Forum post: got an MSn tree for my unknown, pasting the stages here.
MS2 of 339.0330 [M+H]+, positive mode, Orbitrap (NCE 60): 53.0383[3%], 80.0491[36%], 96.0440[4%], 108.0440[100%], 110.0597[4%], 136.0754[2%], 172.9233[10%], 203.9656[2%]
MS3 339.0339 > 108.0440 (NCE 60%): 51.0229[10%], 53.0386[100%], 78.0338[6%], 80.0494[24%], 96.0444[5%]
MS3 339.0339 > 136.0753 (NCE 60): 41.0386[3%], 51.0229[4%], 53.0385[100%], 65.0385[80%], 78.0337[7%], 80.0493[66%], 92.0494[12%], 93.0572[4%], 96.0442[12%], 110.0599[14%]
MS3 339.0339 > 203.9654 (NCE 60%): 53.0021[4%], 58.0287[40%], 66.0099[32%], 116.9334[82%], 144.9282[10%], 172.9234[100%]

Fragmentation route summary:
C14H16BrN2O3+ -(C8H10BrNO2)-> C6H6NO+
C14H16BrN2O3+ -(C6H6BrNO2)-> C8H10NO+
C14H16BrN2O3+ -(C8H9NO)-> C6H7BrNO2+
formula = C14H15BrN2O3
smiles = CCOc1ncccc1CN(C)C(=O)c1ccc(Br)o1
name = 5-BROMO-N-[(2-ETHOXYPYRIDIN-3-YL)METHYL]-N-METHYLFURAN-2-CARBOXAMIDE
